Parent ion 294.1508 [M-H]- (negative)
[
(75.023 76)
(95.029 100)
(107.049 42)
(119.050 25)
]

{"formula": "C16H22FNO3", "precursor_ion": "C16H21FNO3-", "groups": "carboxylic acid; alcohol; tertiary amine; benzene ring; pyrrolidine; aryl fluoride", "name": "2-(2-fluorophenyl)-2-[3-(hydroxymethyl)-3-propylpyrrolidin-1-yl]acetic acid", "smiles": "CCCC1(CO)CCN(C(C(=O)O)c2ccccc2F)C1", "instrument": "Bruker timsTOF Pro 2", "collision_energy": "60 eV", "ccs": "179.8"}
